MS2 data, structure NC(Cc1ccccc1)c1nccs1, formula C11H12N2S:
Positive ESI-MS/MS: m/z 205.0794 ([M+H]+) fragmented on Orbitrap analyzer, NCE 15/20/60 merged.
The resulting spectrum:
MZ 58.995 INT 0.36
MZ 86.006 INT 0.12
MZ 103.054 INT 0.14
MZ 120.081 INT 0.11
MZ 128.062 INT 0.03
MZ 130.066 INT 0.03
MZ 147.027 INT 0.02
MZ 154.066 INT 0.02
MZ 173.030 INT 0.17
MZ 186.038 INT 0.05
MZ 188.053 INT 1.00
MZ 205.080 INT 0.03
